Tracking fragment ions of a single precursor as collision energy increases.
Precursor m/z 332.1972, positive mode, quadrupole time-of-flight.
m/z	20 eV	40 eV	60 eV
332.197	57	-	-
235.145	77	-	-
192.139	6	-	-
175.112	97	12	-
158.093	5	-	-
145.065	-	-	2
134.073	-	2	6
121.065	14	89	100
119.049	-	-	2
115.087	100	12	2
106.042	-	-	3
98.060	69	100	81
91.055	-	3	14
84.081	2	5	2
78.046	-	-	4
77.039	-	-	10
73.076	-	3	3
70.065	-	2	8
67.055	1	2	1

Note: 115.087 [C5H11N2O+] is the top peak at low CE, replaced by 121.065 [C8H9O+] once the energy is high.
adduct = [M+H]+
fragments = 235.145 C13H19N2O2+; 175.112 C12H15O+; 121.065 C8H9O+; 115.087 C5H11N2O+; 98.060 C5H8NO+; 91.055 C7H7+
formula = C18H25N3O3
smiles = COc1ccc(C2(CNC(=O)NC3CC(=O)N(C)C3)CCC2)cc1
